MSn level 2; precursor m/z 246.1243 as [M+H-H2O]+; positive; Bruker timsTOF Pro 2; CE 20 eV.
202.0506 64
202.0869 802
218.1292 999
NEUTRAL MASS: 263.1270
FORMULA: C13H17N3O3
NEUTRAL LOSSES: CO (carbon monoxide) to 218.1292
SMILES: O=C(c1ccnc(C)n1)N1CCCCCC1C(=O)O
